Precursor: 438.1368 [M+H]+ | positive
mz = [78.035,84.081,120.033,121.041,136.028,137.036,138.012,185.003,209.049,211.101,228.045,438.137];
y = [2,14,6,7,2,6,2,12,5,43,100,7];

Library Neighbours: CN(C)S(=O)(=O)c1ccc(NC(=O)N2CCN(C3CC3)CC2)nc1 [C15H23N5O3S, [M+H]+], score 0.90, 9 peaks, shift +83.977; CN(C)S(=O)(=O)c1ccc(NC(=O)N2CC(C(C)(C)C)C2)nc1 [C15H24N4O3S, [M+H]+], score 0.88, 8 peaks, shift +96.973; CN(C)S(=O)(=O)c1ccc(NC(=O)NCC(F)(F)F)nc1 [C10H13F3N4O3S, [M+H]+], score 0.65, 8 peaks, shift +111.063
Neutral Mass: 437.1288
Candidate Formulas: C19H21ClF5N3O (+0.4 ppm), C19H24ClN5O3S (+1.6 ppm), C25H19N5OS (-3.4 ppm), C25H25ClNO2P (-3.7 ppm), C14H21F6N5O2S (-5.7 ppm); 219 CHNOPSFCl formulas within 10 ppm
Formula: C19H24ClN5O3S
Diagnostic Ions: 84.081 = tetrahydropyridinium (piperidine type)
Name: 4-[(4-chlorophenyl)amino]-N-[5-(dimethylsulfamoyl)pyridin-2-yl]piperidine-1-carboxamide
Smiles: CN(C)S(=O)(=O)c1ccc(NC(=O)N2CCC(Nc3ccc(Cl)cc3)CC2)nc1
Instrument: Bruker timsTOF Pro 2
Collision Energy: stepped 20/40/60 eV
Ccs: 217.6
